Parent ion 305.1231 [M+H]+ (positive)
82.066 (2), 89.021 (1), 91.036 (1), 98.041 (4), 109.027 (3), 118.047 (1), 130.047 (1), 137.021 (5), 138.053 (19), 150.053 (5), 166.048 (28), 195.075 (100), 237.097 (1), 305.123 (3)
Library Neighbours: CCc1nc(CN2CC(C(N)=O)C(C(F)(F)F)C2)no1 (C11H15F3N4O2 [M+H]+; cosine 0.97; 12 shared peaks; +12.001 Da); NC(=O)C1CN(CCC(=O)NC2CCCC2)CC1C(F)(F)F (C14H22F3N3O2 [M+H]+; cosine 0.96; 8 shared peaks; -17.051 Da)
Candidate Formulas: C8H21ClN4O6 (+2.8 ppm), C12H15F3N4O2 (+3.7 ppm), C17H18ClFN2 (+5.2 ppm), C7H18F2N6O3S (+9.6 ppm); 44 CHNOPSFCl formulas within 10 ppm
Formula: C12H15F3N4O2
Smiles: NC(=O)C1CN(Cc2noc(C3CC3)n2)CC1C(F)(F)F
Instrument: Bruker timsTOF Pro 2
Collision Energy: stepped 20/40/60 eV
